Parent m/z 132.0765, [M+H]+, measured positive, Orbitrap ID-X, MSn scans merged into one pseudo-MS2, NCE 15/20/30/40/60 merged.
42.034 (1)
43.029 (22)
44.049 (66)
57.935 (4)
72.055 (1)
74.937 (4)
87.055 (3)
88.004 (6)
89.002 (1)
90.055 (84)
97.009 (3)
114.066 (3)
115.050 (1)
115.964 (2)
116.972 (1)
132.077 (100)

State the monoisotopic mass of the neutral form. 131.0695
Formulas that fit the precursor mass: C4H9N3O2 (-1.9 ppm)
Predicted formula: C4H9N3O2
Class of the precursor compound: Organic acids and derivatives > Carboxylic acids and derivatives > Amino acids, peptides, and analogues
Natural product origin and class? Amino acids and Peptides; Small peptides
Q: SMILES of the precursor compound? CN(CC(=O)O)C(=N)N
Proposed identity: creatine
Organism(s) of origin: Homo sapiens, Mus musculus
